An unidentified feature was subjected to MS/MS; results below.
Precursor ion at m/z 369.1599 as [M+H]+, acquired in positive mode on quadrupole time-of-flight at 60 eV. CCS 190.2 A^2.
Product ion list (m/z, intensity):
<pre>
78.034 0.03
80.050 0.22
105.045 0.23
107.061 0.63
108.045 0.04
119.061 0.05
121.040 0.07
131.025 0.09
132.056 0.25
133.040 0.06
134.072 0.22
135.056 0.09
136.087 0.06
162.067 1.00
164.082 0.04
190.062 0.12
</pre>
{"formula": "C16H24N4O4S", "smiles": "C=C(C)CN(CC)C(=O)Cn1cnc2c(c1=O)CCN(S(C)(=O)=O)C2"}
